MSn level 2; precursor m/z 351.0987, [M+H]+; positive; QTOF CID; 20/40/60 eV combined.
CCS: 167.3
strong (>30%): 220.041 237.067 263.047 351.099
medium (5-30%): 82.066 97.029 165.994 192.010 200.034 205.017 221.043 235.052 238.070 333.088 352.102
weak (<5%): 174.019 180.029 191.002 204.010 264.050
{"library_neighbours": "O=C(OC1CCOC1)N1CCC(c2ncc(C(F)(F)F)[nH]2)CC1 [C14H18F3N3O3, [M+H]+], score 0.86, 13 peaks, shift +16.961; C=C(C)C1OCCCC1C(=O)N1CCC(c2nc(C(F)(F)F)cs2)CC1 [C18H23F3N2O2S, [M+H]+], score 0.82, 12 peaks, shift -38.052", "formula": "C14H17F3N2O3S", "neutral_losses": "H2O (water) to 333.088", "groups": "amide; alcohol; piperidine; thiazole; trifluoromethyl", "smiles": "C(F)(F)(F)c1csc(C2CCN(C(=O)C3(O)CCOC3)CC2)n1"}
